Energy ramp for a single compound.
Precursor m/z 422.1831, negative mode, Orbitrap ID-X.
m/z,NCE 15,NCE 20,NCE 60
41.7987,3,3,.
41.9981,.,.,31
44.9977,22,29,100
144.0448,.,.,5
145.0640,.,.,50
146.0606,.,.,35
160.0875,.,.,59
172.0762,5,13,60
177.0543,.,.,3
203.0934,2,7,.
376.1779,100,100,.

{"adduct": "[M+HCOO]-", "fragments": "376.1779 C21H22N5O2-; 172.0762 C11H10NO-; 160.0875 C9H10N3-; 146.0606 C9H8NO-; 145.0640 C8H7N3-; 41.9981 CNO-", "formula": "C21H23N5O2", "smiles": "C(=O)(NC(C)c1ccc2c(c1)CCC(=O)N2)c1cc2c(C)nn(C)c2nc1C"}
